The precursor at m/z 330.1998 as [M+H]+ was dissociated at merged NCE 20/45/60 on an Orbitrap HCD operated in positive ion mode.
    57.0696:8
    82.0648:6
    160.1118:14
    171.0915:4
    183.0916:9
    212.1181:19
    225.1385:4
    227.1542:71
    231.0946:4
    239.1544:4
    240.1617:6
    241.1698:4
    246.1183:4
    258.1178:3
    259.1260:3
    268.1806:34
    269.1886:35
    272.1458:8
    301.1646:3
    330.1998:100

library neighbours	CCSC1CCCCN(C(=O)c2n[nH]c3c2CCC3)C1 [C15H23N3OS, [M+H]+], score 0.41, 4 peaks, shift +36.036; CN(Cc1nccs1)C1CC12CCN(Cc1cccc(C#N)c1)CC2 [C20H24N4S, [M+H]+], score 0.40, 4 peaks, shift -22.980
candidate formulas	C19H27N3S (-0.1 ppm), C11H23N9O3 (+0.4 ppm), C17H29FNO2P (+1.6 ppm), C16H25F2N3O2 (+3.2 ppm), C21H28ClN (+4.5 ppm); 13 CHNOPSFCl formulas within 5 ppm
formula	C19H27N3S
fragments	272.1458 C17H22NS+, 269.1886 C17H23N3+, 268.1806 C17H22N3+, 227.1542 C15H19N2+, 212.1181 C13H14N3+, 183.0916 C12H11N2+, 160.1118 C11H14N+, 57.0696 C4H9+
groups	secondary amine; thioether; benzene ring; piperidine
smiles	C1CNCCC12N=C(SCC)C(c1ccc(C(C)(C)C)cc1)=N2
